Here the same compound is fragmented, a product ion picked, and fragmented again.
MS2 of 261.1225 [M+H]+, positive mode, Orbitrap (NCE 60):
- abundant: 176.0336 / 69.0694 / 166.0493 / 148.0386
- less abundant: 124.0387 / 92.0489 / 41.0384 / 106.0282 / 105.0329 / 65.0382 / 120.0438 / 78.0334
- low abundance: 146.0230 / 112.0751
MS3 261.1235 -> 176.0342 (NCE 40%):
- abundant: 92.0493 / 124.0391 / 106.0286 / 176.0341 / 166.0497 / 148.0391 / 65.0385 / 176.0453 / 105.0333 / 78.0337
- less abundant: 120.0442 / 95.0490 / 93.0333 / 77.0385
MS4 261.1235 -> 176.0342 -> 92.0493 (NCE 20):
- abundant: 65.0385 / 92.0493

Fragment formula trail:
C14H17N2O3+ -(C5H11N)-> C9H6NO3+ -(C3O3)-> C6H6N+
{"formula": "C14H16N2O3", "smiles": "O=C1COc2ccc(C(=O)N3CCCCC3)cc2N1"}
